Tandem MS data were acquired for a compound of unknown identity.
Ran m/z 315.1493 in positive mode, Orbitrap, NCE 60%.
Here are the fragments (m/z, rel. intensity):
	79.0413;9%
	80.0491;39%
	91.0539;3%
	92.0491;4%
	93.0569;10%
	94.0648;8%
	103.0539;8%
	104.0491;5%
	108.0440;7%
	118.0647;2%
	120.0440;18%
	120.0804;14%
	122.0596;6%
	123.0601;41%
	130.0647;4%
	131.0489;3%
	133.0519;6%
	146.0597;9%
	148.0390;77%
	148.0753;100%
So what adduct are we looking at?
[M+H]+
Monoisotopic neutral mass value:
314.1431
Determine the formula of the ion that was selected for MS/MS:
C18H20FN2O2+
Top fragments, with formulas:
148.0753 C9H10NO+; 148.0390 C8H6NO2+; 123.0601 C8H8F+
Any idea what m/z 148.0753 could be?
C9H10NO+
Fragment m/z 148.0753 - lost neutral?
C9H10FNO
Write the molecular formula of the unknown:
C18H19FN2O2
What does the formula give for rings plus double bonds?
10
Annotated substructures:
amide, benzene ring, pyridine, aryl fluoride
Record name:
rac-(2R,3R)-N-[(3-fluoro-4-methylphenyl)methyl]-2-(pyridin-4-yl)oxolane-3-carboxamide
Can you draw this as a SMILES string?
Cc1ccc(CNC(=O)C2CCOC2c2ccncc2)cc1F
